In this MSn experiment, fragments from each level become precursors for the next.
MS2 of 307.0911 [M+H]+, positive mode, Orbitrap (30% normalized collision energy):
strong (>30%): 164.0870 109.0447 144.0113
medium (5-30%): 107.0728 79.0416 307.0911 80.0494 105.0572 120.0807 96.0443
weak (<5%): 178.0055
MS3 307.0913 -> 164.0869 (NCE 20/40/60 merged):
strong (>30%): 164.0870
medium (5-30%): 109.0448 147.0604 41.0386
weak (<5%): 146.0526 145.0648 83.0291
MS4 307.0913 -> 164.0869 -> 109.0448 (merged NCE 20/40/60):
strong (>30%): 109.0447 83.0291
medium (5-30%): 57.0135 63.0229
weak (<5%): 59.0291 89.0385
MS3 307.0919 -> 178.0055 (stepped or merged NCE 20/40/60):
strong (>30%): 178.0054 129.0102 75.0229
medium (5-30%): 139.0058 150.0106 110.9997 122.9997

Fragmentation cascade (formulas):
C15H16FN2O2S+ -(C5H5NO2S)-> C10H11FN+ -(C3H5N)-> C7H6F+
formula: C15H15FN2O2S
smiles: O=S(=O)(c1cccnc1)N(Cc1ccc(F)cc1)C1CC1
